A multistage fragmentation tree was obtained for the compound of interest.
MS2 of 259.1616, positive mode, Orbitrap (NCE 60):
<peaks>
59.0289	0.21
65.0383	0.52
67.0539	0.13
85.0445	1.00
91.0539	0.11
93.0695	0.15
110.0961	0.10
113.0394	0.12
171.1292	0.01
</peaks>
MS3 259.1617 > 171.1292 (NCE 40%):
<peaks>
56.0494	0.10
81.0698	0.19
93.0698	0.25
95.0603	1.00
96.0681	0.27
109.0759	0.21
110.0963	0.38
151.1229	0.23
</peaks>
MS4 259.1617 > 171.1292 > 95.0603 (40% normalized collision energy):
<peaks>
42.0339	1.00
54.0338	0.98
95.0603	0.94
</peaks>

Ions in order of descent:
C13H21F2N2O+ -(C4H5FO)-> C9H16FN2+ -(C4H9F)-> C5H7N2+
ADDUCT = [M+H]+
FORMULA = C13H20F2N2O
SMILES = CC(F)(F)C1(C(=O)N2CC3CCCC3(N)C2)CC1
